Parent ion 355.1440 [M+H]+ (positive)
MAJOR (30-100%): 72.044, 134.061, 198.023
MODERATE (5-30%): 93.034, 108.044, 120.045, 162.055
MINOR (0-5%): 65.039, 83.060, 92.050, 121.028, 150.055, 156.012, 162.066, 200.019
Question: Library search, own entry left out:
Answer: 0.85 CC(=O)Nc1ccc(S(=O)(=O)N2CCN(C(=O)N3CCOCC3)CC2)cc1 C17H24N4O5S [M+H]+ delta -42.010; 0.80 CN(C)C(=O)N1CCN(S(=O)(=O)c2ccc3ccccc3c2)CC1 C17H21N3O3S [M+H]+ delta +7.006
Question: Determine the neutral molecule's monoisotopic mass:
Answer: 354.1362
Question: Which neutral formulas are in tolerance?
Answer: C9H21F3N4O7 (+1.4 ppm), C15H22N4O4S (+1.5 ppm), C12H20F2N4O6 (+4.6 ppm), C10H20F2N8O2S (-8.7 ppm), C18H24ClFN2S (+9.7 ppm); 76 CHNOPSFCl formulas within 10 ppm
Question: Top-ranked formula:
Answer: C15H22N4O4S
Question: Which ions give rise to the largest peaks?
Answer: 198.023 C8H8NO3S+; 134.061 C8H8NO+; 72.044 C3H6NO+
Question: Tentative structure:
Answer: CC(=O)Nc1ccc(S(=O)(=O)N2CCN(C(=O)N(C)C)CC2)cc1
Question: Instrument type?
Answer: Bruker timsTOF Pro 2
Question: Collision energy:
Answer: 40 eV
Question: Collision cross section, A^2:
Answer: 179.1
